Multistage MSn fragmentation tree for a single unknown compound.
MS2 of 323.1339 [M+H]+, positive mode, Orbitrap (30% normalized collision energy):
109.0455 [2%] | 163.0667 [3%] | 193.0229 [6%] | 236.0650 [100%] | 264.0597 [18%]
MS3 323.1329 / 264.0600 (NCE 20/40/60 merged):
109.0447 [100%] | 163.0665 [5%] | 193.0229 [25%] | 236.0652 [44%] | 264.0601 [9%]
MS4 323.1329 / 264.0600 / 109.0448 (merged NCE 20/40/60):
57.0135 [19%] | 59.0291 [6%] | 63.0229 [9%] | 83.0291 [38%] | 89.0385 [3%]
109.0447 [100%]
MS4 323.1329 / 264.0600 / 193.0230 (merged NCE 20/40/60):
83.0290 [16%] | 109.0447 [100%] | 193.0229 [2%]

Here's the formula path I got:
C15H20FN4OS+, minus C3H9N gives C12H11FN3OS+, minus C5H5N3OS gives C7H6F+
C15H20FN4OS+, minus C3H9N gives C12H11FN3OS+, minus C3H5NO gives C9H6FN2S+
Q: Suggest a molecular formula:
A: C15H19FN4OS
Q: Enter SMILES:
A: CC(C)NC(=O)CN(C)c1nnc(Cc2ccc(F)cc2)s1
